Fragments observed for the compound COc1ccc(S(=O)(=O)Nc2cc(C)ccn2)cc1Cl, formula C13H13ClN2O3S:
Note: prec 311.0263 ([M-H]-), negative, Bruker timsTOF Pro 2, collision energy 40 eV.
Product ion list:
strong (>30%): 231.0338 232.0411 205.0296
medium (5-30%): 192.0224 107.0617 204.0216 140.0037 164.9987
weak (<5%): 125.9893 140.9971
CCS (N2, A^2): 170.7
